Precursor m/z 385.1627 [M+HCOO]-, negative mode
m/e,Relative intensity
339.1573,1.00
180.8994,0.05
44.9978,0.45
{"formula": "C17H20N6O2", "neutral_losses": "CH2O2 (formic acid from the adduct) to 339.1573", "smiles": "Cc1cc(C)n(-c2cc(NCCNC(=O)c3ccco3)nc(C)n2)n1", "instrument": "Orbitrap ID-X", "collision_energy": "NCE 15"}
